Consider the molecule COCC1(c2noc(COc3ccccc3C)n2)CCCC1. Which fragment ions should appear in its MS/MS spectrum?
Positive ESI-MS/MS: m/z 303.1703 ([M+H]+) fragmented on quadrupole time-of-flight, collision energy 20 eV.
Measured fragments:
81.0707; 63%
91.0548; 14%
121.0653; 88%
123.0922; 30%
135.0921; 100%
153.0664; 13%
155.1186; 23%
164.0947; 22%
168.0899; 15%
181.0978; 24%
271.1447; 40%
303.1706; 58%
